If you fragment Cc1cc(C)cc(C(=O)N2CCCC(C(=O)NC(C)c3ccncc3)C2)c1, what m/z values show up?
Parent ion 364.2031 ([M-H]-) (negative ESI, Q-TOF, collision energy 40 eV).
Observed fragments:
78.0346 484
105.0714 112
148.0786 553
149.0590 116
174.0918 534
203.1167 686
216.1387 999
349.1780 363
364.2028 297
Collision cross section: 195.3
